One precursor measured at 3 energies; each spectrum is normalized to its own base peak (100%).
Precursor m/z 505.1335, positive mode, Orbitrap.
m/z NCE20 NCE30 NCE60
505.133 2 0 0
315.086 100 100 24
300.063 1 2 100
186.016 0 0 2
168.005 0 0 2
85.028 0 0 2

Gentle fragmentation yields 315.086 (C17H15O6+) as the main ion, while stronger fragmentation makes 300.063 (C16H12O6+) the main ion.
1. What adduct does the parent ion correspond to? [M+H]+
2. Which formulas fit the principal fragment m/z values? 315.086 C17H15O6+; 300.063 C16H12O6+
3. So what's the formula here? C24H24O12
4. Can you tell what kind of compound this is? Phenylpropanoids and polyketides / Flavonoids
5. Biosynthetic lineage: Shikimates and Phenylpropanoids; Flavonoids; Flavones
6. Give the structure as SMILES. COC(=O)C1OC(Oc2cc3oc(-c4ccc(OC)cc4)cc(=O)c3c(O)c2OC)C(O)C(O)C1O
7. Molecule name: Comanthosid A
8. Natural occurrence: Comanthosphace japonica
